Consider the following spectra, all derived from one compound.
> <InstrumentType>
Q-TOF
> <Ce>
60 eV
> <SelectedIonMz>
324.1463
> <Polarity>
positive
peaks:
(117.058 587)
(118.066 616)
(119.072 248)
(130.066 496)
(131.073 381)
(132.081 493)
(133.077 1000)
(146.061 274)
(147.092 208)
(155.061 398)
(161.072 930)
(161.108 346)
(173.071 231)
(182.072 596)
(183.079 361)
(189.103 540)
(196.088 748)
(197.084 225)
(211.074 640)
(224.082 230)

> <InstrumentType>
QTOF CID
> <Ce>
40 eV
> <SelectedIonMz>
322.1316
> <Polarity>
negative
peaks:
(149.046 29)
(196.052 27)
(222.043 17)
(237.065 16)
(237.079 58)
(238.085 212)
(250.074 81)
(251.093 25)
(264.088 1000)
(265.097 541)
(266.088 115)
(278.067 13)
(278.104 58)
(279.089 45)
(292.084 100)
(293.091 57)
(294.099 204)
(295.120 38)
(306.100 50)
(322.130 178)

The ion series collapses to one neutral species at 323.1390 from 324.1463 as [M+H]+, 323.1389 from 322.1316 as [M-H]-.
Q: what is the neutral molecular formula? C17H17N5O2
Identify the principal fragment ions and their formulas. from the [M+H]+ precursor, 189.103 C11H13N2O+, 161.072 C9H9N2O+, 133.077 C8H9N2+, 118.066 C8H8N+, 117.058 C8H7N+
Assigned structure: CCN1C(=O)CCc2cc(Nc3ncnc4onc(C)c34)ccc21
